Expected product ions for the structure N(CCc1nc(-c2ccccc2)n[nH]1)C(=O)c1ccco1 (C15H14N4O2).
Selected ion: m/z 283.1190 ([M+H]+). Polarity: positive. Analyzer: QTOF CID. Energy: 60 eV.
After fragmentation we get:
67.018 | 3 C4H3O+,
69.045 | 2,
77.039 | 23 C6H5+,
91.054 | 4,
92.050 | 10 C6H6N+,
95.013 | 100 C5H3O2+,
104.050 | 40,
115.054 | 3,
119.061 | 11,
143.074 | 5,
172.088 | 21 C10H10N3+
Ion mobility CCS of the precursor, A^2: 163.4
